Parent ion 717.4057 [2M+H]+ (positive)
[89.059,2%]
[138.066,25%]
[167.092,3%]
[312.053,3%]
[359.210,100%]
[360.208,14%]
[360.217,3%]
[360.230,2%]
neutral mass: 358.2005
formula: C19H26N4O3
fragments: 359.210 C19H27N4O3+, 167.092 C7H11N4O+, 138.066 C6H8N3O+
smiles: CCOc1cc2c(cc1OCC)CN(C(=O)c1c(C)nn(C)c1N)CC2
name: 4-(6,7-diethoxy-1,2,3,4-tetrahydroisoquinoline-2-carbonyl)-1,3-dimethyl-1H-pyrazol-5-amine
instrument: Bruker timsTOF Pro 2
collision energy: 20/40/60 eV combined
